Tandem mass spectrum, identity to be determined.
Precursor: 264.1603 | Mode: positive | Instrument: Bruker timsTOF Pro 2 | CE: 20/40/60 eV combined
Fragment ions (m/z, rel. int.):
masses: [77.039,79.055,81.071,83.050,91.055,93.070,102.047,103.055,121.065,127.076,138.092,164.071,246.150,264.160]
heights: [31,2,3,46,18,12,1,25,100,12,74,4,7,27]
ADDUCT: [M+H]+
FORMULA: C15H21NO3
SMILES: O=C(CC1CCOCC1)NCCc1cccc(O)c1
